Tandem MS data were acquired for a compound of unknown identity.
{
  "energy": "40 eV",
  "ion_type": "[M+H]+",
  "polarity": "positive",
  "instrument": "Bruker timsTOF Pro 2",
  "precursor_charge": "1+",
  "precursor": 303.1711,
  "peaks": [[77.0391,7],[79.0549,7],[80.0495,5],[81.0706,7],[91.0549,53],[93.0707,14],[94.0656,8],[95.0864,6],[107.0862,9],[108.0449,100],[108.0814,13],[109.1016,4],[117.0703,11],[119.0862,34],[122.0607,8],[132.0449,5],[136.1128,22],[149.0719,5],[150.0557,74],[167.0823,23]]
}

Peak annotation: 150.0557 C8H8NO2+, 108.0449 C6H6NO+, 91.0549 C7H7+. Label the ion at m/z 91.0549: C7H7+. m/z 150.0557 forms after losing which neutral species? C9H15NO. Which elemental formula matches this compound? C17H22N2O3. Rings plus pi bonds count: 8. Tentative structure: O=C(CCc1ccc(=O)[nH]c1)NCC12CC1COC21CCC1.
